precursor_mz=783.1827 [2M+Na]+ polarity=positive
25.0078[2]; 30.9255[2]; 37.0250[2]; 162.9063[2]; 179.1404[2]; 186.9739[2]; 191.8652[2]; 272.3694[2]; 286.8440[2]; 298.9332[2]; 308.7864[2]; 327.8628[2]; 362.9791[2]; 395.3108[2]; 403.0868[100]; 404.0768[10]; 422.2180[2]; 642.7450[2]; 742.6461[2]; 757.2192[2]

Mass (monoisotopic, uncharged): 380.0977. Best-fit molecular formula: C16H20N4O3S2. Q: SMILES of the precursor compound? Cc1cc(N2CCCS2(=O)=O)ccc1C(=O)Nc1nnc(C(C)C)s1. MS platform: Bruker timsTOF Pro 2. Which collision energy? 60 eV. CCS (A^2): 262.3.
